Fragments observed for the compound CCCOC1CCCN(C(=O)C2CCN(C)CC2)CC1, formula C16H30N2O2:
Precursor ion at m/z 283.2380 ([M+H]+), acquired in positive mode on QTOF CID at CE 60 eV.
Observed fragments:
Big peaks, over 30%: 70.066 [C4H8N+], 93.058 [C6H7N+], 96.081 [C6H10N+], 98.097 [C6H12N+], 108.081 [C7H10N+], 126.092 [C7H12NO+] | Mid-size peaks, 5 to 30%: 77.039 [C6H5+], 79.055 [C6H7+], 80.051 [C5H6N+], 82.066 [C5H8N+], 83.073 [C5H9N+], 92.050 [C6H6N+], 94.065 [C6H8N+], 98.061 [C5H8NO+], 106.066 [C7H8N+], 107.073 [C7H9N+] | Small peaks, up to 5%: 68.051 [C4H6N+], 81.058 [C5H7N+], 91.055, 111.068 [C6H9NO+]
